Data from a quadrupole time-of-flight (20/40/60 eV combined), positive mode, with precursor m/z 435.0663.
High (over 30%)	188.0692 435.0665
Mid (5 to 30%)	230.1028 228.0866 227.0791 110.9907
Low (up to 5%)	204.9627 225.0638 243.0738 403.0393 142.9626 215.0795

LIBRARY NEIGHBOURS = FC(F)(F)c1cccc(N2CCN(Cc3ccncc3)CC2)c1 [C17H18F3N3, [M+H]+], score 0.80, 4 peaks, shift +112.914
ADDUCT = [M+H]+
CANDIDATE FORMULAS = C17H17F3N2O4S2 (+1.9 ppm), C16H10F3N8O2P (-6.0 ppm), C20H11ClF4N4O (+7.5 ppm); 349 CHNOPSFCl formulas within 10 ppm
FORMULA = C17H17F3N2O4S2
PRECURSOR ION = C17H18F3N2O4S2+
FRAGMENTS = 227.0791 C11H10F3N2+; 204.9627 C6H5O4S2+; 188.0692 C9H9F3N+
SMILES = COC(=O)c1sccc1S(=O)(=O)N1CCN(c2cccc(C(F)(F)F)c2)CC1
